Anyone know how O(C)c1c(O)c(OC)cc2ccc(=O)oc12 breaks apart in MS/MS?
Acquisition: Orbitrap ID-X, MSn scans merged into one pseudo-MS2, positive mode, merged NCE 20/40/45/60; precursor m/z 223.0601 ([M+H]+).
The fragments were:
    (51.0230,3)
    (52.0308,7)
    (63.0229,3)
    (64.0307,3)
    (77.0385,7)
    (78.0463,36)
    (92.0256,7)
    (95.0491,5)
    (105.0335,12)
    (106.0413,9)
    (123.0440,4)
    (133.0284,9)
    (134.0362,14)
    (135.0441,11)
    (162.0312,26)
    (179.0341,21)
    (190.0262,15)
    (207.0291,30)
    (208.0369,11)
    (223.0603,100)
